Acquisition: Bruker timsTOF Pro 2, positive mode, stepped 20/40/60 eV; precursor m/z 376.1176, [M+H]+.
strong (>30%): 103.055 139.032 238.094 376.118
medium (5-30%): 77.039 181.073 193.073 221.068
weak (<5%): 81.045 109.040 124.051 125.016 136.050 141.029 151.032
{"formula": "C17H18ClN5O3", "smiles": "CC(NC(=O)Cn1cnc2c1c(=O)n(C)c(=O)n2C)c1ccccc1Cl"}
